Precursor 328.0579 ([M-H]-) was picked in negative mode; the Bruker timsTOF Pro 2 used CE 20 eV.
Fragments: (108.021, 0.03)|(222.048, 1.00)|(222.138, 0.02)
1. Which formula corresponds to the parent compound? C13H13F2N3O3S
2. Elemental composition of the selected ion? C13H12F2N3O3S-
3. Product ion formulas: 222.048 C10H6F2N3O-
4. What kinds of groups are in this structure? amide; sulfone; benzene ring; pyrazole; aryl fluoride
5. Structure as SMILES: O=S(C)(=O)CCn1ccc(NC(=O)c2ccc(F)c(F)c2)n1
